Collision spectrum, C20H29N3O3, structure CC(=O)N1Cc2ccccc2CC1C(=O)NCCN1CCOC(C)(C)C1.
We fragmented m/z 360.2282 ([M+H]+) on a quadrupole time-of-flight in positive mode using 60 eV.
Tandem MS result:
tall (> 30 %)	132.0815
medium (5–30 %)	117.0577,130.0657
short (≤ 5 %)	105.0709,115.0549
Ion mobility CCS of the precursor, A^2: 183.6
